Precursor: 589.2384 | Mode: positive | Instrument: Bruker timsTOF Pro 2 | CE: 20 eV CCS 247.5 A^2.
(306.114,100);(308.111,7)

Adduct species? [2M+Na]+. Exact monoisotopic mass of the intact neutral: 283.1242. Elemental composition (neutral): C14H21NO3S. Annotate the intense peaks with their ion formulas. 306.114 C14H21NNaO3S+.
